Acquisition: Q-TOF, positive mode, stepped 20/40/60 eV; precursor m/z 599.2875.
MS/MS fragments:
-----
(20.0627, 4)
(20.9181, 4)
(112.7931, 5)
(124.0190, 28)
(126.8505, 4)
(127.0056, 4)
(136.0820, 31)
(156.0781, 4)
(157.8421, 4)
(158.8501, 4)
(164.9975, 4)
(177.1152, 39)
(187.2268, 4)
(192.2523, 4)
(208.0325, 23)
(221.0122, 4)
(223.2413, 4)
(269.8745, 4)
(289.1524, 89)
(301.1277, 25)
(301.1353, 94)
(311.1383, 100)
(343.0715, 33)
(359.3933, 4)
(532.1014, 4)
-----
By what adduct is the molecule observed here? [2M+Na]+
Neutral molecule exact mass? 288.1474
Composition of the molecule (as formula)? C16H20N2O3
Substructures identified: amide; methoxy; benzene ring
Structure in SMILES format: COc1cc(NC(=O)c2cc[nH]c2C(C)C)cc(OC)c1
